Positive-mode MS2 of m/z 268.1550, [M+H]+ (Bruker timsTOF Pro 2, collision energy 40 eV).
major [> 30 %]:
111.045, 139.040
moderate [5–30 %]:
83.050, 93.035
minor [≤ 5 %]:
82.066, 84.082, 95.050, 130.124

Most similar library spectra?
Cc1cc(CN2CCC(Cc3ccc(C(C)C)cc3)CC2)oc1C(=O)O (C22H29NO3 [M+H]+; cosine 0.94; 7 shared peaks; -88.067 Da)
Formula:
C14H21NO4
Functional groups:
carboxylic acid, tertiary amine, pyrrolidine, furan
Give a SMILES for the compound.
CCOCC1CCN(Cc2cc(C)c(C(=O)O)o2)C1
